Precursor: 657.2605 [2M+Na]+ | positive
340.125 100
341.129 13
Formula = C14H18F3N3O2
Instrument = Bruker timsTOF Pro 2
Collision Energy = 20 eV
Ccs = 233.5
